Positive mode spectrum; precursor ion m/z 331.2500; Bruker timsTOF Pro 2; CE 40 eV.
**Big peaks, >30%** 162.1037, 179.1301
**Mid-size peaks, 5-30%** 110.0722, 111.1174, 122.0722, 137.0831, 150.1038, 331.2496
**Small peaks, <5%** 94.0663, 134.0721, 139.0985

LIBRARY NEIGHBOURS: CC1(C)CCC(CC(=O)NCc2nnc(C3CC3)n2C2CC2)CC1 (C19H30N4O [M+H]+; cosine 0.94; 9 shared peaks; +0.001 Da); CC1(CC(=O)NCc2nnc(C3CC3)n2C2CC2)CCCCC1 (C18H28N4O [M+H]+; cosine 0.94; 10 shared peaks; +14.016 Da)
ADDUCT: [M+H]+
FORMULA: C19H30N4O
FRAGMENTS: 179.1301 C9H15N4+; 162.1037 C9H12N3+; 122.0722 C6H8N3+
SMILES: CC1(C)CCCCC1CC(=O)NCc1nnc(C2CC2)n1C1CC1
